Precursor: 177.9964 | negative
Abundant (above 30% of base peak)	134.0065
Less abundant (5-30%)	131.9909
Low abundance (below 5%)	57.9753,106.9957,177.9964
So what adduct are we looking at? [M-H]-. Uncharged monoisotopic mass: 179.0041. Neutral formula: C8H5NO2S. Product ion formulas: 134.0065 C7H4NS-, 131.9909 C7H2NS-. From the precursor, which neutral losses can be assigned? CO2 (carbon dioxide) to 134.0065; CH2O2 (formic acid (or H2O + CO)) to 131.9909. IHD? 7. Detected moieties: carboxylic acid; benzene ring. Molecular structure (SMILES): O=C(O)c1ccc2cnsc2c1. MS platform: Orbitrap ID-X. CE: NCE 30.
